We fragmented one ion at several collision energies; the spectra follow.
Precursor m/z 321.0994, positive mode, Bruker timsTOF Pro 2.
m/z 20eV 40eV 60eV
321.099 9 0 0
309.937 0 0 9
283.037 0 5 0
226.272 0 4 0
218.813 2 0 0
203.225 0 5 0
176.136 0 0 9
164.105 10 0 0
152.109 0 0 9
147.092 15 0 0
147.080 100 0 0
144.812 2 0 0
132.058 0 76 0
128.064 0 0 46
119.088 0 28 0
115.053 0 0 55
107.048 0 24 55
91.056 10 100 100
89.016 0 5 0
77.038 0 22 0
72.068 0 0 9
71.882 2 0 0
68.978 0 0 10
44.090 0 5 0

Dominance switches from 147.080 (C10H11O+) to 91.056 (C7H7+) across the collision energy range.
1. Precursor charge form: [M+H]+
2. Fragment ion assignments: 147.092 C9H11N2+; 147.080 C10H11O+; 128.064 C10H8+; 91.056 C7H7+; 77.038 C6H5+
3. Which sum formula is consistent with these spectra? C16H17ClN2O3
4. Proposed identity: 2-(5-chloro-3-methyl-1,2-oxazol-4-yl)-N-[(3,4-dihydro-2H-1-benzopyran-4-yl)methyl]acetamide
5. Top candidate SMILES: C1(CNC(=O)Cc2c(C)noc2Cl)CCOc2ccccc21
